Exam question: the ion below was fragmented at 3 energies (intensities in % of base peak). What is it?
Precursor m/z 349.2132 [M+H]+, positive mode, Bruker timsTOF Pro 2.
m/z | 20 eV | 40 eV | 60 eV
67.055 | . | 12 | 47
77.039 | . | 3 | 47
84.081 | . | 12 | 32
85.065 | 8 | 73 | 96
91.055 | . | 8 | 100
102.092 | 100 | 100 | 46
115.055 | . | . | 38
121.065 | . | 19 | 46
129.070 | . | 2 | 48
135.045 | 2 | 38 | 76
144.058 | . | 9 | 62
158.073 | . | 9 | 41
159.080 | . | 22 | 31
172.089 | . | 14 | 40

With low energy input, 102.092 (C5H12NO+) is the prominent product ion; with high energy input, 91.055 (C7H7+) is.
Q: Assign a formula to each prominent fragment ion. 172.089 C12H12O+, 159.080 C11H11O+, 158.073 C11H10O+, 144.058 C10H8O+, 129.070 C10H9+, 121.065 C8H9O+, 115.055 C9H7+, 102.092 C5H12NO+
Elemental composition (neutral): C19H28N2O4
Give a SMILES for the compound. COc1ccccc1C1(CNC(=O)NCC2CCCO2)CCOCC1
